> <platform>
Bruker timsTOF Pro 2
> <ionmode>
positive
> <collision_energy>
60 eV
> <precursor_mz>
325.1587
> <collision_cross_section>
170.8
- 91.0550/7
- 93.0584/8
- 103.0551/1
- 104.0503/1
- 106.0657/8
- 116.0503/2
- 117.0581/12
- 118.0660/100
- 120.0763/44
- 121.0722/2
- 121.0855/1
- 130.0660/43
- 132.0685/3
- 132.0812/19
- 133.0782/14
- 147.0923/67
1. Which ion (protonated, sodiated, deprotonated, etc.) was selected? [M+H]+
2. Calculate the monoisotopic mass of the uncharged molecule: 324.1508
3. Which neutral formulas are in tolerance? C9H24N8OS2 (-0.1 ppm), C16H24N2O3S (+2.0 ppm), C14H26FO5P (+3.8 ppm), C13H26Cl2N4O (+9.4 ppm); 40 CHNOPSFCl formulas within 10 ppm
4. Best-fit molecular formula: C16H24N2O3S
5. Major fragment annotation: 147.0923 C9H11N2+; 130.0660 C9H8N+; 118.0660 C8H8N+
6. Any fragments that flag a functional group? 91.0550 = benzyl/tropylium
7. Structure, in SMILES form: c1ccc2c(c1)N(S(C)(=O)=O)CCN(C(=O)CC(C)CC)C2
